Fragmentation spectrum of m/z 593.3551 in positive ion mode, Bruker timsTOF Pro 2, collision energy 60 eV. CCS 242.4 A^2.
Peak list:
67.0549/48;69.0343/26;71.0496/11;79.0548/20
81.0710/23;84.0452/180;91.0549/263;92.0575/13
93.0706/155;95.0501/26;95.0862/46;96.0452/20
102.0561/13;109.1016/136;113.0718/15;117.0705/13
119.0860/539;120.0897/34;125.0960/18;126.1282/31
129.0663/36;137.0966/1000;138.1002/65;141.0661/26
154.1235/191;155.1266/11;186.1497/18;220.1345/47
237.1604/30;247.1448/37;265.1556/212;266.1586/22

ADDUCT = [2M+H]+
NEUTRAL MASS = 296.1736
FORMULA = C15H24N2O4
RDBE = 5
SMILES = COC(=O)CCC1NC(=O)C(CC2CCCC2)CNC1=O
